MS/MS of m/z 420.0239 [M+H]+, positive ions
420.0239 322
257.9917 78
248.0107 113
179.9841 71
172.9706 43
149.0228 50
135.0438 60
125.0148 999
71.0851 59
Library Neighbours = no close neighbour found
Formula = C18H14ClN3O3S2
Fragments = 257.9917 C9H9ClN3S2+; 135.0438 C8H7O2+; 125.0148 C7H6Cl+
Diagnostic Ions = 125.0148 = chlorobenzyl
Smiles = c1cccc2c1OC(C(=O)Nc1nnc(SCc3ccccc3Cl)s1)CO2
Instrument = Orbitrap ID-X
Collision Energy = merged NCE 20/30/60
